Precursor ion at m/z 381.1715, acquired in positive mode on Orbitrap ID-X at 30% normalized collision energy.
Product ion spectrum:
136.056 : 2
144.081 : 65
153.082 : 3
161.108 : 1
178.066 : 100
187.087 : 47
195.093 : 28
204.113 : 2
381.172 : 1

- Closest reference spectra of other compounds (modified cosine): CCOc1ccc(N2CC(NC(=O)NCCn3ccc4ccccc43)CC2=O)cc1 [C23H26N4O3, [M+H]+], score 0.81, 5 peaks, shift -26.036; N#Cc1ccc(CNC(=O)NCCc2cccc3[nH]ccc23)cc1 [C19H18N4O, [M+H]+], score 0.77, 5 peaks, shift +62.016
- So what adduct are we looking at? [M+H]+
- Best-fit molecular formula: C21H21FN4O2
- Label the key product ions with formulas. 195.093 C10H12FN2O+; 187.087 C11H11N2O+; 178.066 C10H9FNO+; 144.081 C10H10N+
- Proposed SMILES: O=C(NCCc1c[nH]c2ccccc12)NC1CC(=O)N(c2ccc(F)cc2)C1
